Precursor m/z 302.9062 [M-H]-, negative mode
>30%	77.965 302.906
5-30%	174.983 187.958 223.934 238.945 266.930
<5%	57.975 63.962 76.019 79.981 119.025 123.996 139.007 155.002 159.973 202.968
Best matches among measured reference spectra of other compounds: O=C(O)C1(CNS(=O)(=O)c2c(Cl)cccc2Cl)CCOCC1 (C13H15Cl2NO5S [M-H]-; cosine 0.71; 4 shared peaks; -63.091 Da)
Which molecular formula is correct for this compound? C6H6Cl2N2O4S2
Precursor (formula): C6H5Cl2N2O4S2-
rdbe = 4
So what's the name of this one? dichlorphenamide
Identify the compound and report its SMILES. NS(=O)(=O)c1cc(Cl)c(Cl)c(S(N)(=O)=O)c1
Which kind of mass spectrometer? Orbitrap ID-X
Collision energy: merged NCE 20/30/60
